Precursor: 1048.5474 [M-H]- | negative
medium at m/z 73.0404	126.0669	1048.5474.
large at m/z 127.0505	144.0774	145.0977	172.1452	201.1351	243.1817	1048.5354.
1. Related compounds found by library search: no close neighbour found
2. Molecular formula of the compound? C46H75N13O15
3. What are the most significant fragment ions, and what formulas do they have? 243.1817 C11H23N4O2-; 172.1452 C8H18N3O-; 145.0977 C6H13N2O2-
4. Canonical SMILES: CC(=O)NCC(=O)NC(C)C(=O)NC(CCC(N)=O)C(=O)NC(Cc1ccccc1)C(=O)NC(CO)C(=O)NC(CCCCN)C(=O)NC(C(=O)NC(C)C(=O)NC(C)C(=O)NC(CCCCN)C(=O)O)C(C)O
5. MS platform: Orbitrap ID-X
6. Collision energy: merged NCE 20/30/60
